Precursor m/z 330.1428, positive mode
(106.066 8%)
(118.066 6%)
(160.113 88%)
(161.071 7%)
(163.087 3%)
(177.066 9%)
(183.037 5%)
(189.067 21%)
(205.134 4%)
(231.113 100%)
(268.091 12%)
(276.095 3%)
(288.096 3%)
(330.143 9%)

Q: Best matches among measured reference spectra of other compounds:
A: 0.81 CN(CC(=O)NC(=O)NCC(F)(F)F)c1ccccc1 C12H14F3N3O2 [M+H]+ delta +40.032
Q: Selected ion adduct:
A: [M+H]+
Q: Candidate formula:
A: C15H18F3N3O2
Q: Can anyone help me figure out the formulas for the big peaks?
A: 231.113 C13H15N2O2+, 189.067 C10H9N2O2+, 160.113 C11H14N+
Q: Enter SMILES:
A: O=C(CN(CC1CC1)c1ccccc1)NC(=O)NCC(F)(F)F
Q: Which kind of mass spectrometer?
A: Bruker timsTOF Pro 2
Q: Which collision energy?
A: 20 eV
Q: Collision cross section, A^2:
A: 174.6
